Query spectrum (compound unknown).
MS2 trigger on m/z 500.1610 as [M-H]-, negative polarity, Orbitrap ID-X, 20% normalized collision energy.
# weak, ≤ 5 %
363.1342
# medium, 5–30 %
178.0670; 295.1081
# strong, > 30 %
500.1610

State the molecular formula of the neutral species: C28H24FN3O5
Compound: Cabozantinib
2D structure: COc1cc2nccc(Oc3ccc(NC(=O)C4(C(=O)Nc5ccc(F)cc5)CC4)cc3)c2cc1OC
